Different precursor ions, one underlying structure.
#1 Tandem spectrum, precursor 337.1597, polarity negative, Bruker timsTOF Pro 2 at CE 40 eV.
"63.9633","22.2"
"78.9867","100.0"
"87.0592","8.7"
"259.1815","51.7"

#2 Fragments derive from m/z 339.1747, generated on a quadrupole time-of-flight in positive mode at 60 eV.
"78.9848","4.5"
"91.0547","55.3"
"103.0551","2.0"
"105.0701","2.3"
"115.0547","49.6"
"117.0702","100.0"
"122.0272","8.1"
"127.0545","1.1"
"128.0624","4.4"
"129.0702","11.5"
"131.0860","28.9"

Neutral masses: 338.1670 from 337.1597 as [M-H]-, 338.1674 from 339.1747 as [M+H]+.
1. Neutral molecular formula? C17H26N2O3S
2. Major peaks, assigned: from the [M+H]+ precursor, 131.0860 C10H11+; 129.0702 C10H9+; 117.0702 C9H9+; 115.0547 C9H7+; 91.0547 C7H7+
3. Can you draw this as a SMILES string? c12ccccc1C(C(C)C)CC2CNC(=O)CN(C)S(C)(=O)=O
4. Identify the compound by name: 2-(N-methylmethanesulfonamido)-N-{[(1R,3S)-3-(propan-2-yl)-2,3-dihydro-1H-inden-1-yl]methyl}acetamide
